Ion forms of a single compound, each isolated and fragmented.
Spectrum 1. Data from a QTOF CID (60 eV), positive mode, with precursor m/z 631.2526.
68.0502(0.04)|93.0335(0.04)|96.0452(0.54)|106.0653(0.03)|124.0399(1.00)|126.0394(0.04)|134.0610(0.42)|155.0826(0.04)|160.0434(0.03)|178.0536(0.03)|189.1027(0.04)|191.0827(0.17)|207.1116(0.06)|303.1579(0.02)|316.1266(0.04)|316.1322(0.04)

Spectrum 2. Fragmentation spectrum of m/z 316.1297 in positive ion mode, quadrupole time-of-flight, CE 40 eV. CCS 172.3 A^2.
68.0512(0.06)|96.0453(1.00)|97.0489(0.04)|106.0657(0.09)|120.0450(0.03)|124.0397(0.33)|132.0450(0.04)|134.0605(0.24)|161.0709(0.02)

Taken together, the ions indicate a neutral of 315.1227 from 631.2526 as [2M+H]+; 315.1224 from 316.1297 as [M+H]+.
Formula	C16H17N3O4
Fragments	from the [M+H]+ precursor, 134.0605 C8H8NO+, 124.0397 C6H6NO2+, 106.0657 C7H8N+, 96.0453 C5H6NO+, 68.0512 C4H6N+
Name	4-(2,4-dimethyl-1,3-oxazole-5-carbonyl)-N-methyl-3,4-dihydro-2H-1,4-benzoxazine-2-carboxamide
Smiles	CNC(=O)C1CN(C(=O)c2oc(C)nc2C)c2ccccc2O1
